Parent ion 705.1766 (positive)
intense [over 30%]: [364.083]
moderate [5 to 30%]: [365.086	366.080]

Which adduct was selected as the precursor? [2M+Na]+. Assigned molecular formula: C18H16ClN3O2. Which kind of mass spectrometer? Bruker timsTOF Pro 2. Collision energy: stepped 20/40/60 eV. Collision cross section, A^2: 248.9.
